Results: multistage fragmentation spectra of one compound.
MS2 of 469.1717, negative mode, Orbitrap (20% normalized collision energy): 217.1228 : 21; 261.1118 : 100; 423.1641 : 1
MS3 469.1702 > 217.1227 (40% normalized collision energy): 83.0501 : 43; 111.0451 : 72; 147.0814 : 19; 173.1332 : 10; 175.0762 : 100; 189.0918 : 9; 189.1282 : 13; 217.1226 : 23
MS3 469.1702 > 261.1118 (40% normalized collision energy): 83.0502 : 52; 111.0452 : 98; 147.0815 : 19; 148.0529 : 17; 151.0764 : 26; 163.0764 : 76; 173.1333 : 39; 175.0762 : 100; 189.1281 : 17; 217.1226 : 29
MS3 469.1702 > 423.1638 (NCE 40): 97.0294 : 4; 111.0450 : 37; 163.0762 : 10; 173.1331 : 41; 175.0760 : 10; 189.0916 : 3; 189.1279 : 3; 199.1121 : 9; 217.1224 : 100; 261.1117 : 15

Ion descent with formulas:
C22H29O11- -(C8H12O9)-> C14H17O2-
C22H29O11- -(C7H12O7)-> C15H17O4-
C22H29O11- -(CH2O2)-> C21H27O9-
ADDUCT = [M+HCOO]-
FORMULA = C21H28O9
CLASS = Lipids and lipid-like molecules > Prenol lipids > Terpene lactones
SMILES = C1C=C(C(=O)OC2OC(CO)C(O)C(O)C2O)CCC2C(=C)C(=O)OC2C=C(C)C1
NAME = Ainsliaside B
